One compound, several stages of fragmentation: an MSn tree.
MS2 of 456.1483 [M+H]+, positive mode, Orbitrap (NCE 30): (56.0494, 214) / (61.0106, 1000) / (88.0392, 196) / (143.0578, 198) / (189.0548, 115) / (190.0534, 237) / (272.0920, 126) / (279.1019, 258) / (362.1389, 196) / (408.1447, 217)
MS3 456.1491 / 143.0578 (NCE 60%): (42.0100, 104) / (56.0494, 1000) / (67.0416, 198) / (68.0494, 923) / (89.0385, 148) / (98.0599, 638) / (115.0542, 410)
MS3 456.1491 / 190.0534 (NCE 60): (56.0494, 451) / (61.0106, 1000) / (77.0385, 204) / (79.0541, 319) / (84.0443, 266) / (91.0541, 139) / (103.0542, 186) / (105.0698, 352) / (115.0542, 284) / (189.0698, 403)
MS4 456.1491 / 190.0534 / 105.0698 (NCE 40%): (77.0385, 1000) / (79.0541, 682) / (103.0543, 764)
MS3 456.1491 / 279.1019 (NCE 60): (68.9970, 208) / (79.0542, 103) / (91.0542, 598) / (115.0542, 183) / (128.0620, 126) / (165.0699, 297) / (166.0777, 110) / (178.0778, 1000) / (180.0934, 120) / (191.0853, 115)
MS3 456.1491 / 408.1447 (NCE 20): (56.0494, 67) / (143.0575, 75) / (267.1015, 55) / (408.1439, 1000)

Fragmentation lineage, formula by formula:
C24H26NO6S+, minus C18H17O3S gives C6H9NO3+
C24H26NO6S+, minus C17H14O3 gives C7H12NO3S+
C24H26NO6S+, minus C6H11NO3S gives C18H15O3+
C24H26NO6S+, minus CH4S gives C23H22NO6+
FORMULA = C24H25NO6S
SMILES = c1cc2c(C)c(Cc3ccccc3)c(=O)oc2cc1OCC(=O)NC(CCSC)C(=O)O
NAME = EiM07-17099
